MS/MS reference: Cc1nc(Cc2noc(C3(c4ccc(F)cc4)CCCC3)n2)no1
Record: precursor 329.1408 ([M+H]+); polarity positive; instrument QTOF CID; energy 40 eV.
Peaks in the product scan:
(67.0545 2) = C5H7+
(109.0452 100) = C7H6F+
(163.0924 24) = C11H12F+
